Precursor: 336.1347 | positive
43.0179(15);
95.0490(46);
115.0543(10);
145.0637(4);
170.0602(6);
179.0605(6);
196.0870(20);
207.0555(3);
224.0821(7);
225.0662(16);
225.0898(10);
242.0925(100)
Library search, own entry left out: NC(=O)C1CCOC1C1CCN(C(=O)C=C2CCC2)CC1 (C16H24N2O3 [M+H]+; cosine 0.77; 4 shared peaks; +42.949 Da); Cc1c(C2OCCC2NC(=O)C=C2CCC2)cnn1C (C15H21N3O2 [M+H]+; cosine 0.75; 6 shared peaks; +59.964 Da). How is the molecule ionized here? [M+H]+. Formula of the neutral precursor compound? C19H17N3O3. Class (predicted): Organoheterocyclic compounds > Diazanaphthalenes > Benzodiazines. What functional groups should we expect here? alcohol; benzene ring; furan; pyrimidine. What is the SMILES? Cc1ccc(CNc2ncnc3ccc(-c4ccc(CO)o4)cc23)o1. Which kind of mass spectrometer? Orbitrap ID-X, MSn scans merged into one pseudo-MS2. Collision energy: stepped or merged NCE 20/30/40/60.
